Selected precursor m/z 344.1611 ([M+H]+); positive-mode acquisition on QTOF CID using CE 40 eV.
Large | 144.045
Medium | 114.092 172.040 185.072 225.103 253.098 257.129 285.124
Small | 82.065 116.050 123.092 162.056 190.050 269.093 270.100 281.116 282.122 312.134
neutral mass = 343.1532
formula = C18H21N3O4
fragments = 285.124 C16H17N2O3+; 257.129 C15H17N2O2+; 253.098 C15H13N2O2+; 225.103 C14H13N2O+; 185.072 C11H9N2O+; 172.040 C10H6NO2+; 144.045 C9H6NO+; 114.092 C6H12NO+
smiles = CNC(=O)C1(COC)CCCN1C(=O)c1cc(=O)c2ccccc2[nH]1
name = 2-(methoxymethyl)-N-methyl-1-(4-oxo-1,4-dihydroquinoline-2-carbonyl)pyrrolidine-2-carboxamide
